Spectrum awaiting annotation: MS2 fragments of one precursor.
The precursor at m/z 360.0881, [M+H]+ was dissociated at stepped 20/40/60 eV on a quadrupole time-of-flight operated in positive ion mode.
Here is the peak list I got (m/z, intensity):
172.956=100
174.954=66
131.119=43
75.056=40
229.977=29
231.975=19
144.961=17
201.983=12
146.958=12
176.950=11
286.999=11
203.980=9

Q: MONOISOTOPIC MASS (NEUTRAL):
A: 359.0803
Q: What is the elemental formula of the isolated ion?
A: C15H20Cl2N3O3+
Q: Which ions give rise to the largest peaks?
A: 172.956 C7H3Cl2O+, 131.119 C6H15N2O+, 75.056 C2H7N2O+
Q: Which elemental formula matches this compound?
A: C15H19Cl2N3O3
Q: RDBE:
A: 7
Q: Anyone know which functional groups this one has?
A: amide; benzene ring; aryl chloride
Q: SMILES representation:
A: CC(C)(C)NC(=O)CNC(=O)CNC(=O)c1ccc(Cl)c(Cl)c1
